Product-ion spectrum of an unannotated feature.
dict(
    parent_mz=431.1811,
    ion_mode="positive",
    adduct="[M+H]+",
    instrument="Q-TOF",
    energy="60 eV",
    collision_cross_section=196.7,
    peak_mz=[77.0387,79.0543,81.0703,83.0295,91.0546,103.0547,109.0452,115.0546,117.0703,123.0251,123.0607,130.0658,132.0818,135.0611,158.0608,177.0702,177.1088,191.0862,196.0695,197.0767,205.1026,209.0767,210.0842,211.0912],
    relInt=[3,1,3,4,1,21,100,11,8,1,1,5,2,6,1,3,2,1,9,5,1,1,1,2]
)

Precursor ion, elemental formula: C23H28FN2O3S+
Are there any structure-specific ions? 109.0452 = fluorobenzyl, 77.0387 = phenyl
Elemental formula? C23H27FN2O3S
What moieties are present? amide, sulfonamide, benzene ring, aryl fluoride
Which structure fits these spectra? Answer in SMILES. CNS(=O)(=O)c1cccc2c1CCN(C(=O)C1(c3ccc(F)cc3)CCCCC1)C2
